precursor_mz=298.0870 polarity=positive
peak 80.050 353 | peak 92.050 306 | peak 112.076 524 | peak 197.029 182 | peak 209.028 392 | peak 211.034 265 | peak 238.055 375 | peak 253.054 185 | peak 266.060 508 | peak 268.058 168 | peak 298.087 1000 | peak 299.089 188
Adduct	[M+H]+
Neutral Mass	297.0793
Formula	C12H13ClFN5O
Fragments	266.060 C11H10ClFN5+; 209.028 C10H7ClFN2+; 197.029 C9H7ClFN2+; 80.050 C5H6N+
Smiles	COC1CN(c2ncc(Cl)cc2F)CC1c1c[nH]nn1
Instrument	Bruker timsTOF Pro 2
Collision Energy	20 eV
Ccs	161.4
